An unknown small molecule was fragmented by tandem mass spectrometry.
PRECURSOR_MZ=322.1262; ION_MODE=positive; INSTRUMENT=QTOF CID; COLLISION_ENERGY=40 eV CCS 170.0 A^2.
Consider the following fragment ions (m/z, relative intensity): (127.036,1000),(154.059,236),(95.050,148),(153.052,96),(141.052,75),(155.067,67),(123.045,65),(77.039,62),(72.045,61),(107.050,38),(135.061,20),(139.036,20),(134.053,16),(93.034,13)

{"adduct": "[M+H]+", "precursor_ion": "C17H18F2NO3+", "fragments": "155.067 C9H9F2+, 154.059 C9H8F2+, 153.052 C9H7F2+, 141.052 C8H7F2+, 127.036 C7H5F2+, 72.045 C3H6NO+", "formula": "C17H17F2NO3", "smiles": "CC(CNC(=O)COc1ccccc1O)c1ccc(F)cc1F"}
